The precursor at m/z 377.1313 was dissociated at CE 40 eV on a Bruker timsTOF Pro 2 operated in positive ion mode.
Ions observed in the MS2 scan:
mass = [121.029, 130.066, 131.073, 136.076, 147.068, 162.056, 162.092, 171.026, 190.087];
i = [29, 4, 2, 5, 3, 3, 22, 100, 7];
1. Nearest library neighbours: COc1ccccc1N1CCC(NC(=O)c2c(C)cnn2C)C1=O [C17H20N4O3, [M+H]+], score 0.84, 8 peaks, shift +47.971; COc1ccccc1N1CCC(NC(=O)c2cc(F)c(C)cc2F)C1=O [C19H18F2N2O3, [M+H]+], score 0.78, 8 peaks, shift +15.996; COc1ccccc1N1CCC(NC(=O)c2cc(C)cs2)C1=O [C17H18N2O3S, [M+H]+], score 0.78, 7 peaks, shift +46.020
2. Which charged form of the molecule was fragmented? [M+H]+
3. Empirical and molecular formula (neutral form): C19H18F2N2O4
4. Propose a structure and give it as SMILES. COc1ccccc1N1CCC(NC(=O)c2ccc(OC(F)F)cc2)C1=O
